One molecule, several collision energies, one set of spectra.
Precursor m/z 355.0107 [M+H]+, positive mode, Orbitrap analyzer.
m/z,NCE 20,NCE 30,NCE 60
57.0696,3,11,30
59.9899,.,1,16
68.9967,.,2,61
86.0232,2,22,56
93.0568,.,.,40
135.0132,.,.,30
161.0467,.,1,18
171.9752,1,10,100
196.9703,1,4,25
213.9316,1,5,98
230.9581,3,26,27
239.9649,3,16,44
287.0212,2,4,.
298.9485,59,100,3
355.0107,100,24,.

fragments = 298.9485 C10H8BrN2O2S+, 57.0696 C4H9+
formula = C14H15BrN2O2S
smiles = CC(C)CSc1nc(O)cc(=O)n1-c1ccc(Br)cc1
